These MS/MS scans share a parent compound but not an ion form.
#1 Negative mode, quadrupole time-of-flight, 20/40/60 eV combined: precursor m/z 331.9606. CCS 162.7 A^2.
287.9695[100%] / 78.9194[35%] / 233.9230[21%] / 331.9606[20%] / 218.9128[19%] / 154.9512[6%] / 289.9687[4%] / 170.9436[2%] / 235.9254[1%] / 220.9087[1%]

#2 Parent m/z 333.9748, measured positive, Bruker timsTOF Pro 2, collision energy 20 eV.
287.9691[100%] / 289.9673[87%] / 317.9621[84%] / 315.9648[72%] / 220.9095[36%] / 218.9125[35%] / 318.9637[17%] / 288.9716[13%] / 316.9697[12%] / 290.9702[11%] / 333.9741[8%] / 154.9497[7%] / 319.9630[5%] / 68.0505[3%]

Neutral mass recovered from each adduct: 332.9679 from 331.9606 as [M-H]-, 332.9675 from 333.9748 as [M+H]+.
Based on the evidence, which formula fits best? C11H12BrNO4S
Write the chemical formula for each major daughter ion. from the [M+H]+ precursor, 315.9648 C11H11BrNO3S+, 287.9691 C10H11BrNO2S+, 218.9125 C6H4BrO2S+, 154.9497 C6H4Br+, 68.0505 C4H6N+
Which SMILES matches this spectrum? S(=O)(=O)(c1ccc(Br)cc1)N1CCC(C(=O)O)C1
What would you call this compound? 1-(4-bromobenzenesulfonyl)pyrrolidine-3-carboxylic acid
